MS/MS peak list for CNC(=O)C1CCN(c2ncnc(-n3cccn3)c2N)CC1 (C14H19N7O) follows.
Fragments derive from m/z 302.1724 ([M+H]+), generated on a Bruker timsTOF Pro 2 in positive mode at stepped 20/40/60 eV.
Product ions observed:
302.1731 : 100% [C14H20N7O+]; 271.1309 : 35% [C13H15N6O+]; 243.1359 : 24% [C12H15N6+]; 189.0888 : 19% [C8H9N6+];
187.0731 : 17% [C8H7N6+]; 172.0622 : 11% [C8H6N5+]; 244.1272 : 9%; 162.0779 : 8% [C7H8N5+];
188.0825 : 7% [C10H10N3O+]; 136.0620 : 6%; 201.0846 : 5%; 174.0778 : 5% [C8H8N5+];
145.0512 : 4% [C7H5N4+]; 253.1205 : 4% [C13H13N6+]; 254.1069 : 3%; 134.0606 : 3%;
218.1040 : 3% [C10H12N5O+]; 133.0535 : 3%
